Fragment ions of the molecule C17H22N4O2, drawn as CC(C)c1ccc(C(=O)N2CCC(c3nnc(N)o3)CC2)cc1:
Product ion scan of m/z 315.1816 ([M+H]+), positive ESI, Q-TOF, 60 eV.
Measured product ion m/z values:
```
add_peak(77.039, 8)
add_peak(79.055, 5)
add_peak(91.055, 100)
add_peak(93.071, 4)
add_peak(103.055, 9)
add_peak(104.063, 17)
add_peak(115.055, 6)
add_peak(117.071, 12)
add_peak(119.086, 16)
add_peak(132.058, 6)
add_peak(147.082, 28)
```
CCS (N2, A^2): 180.9
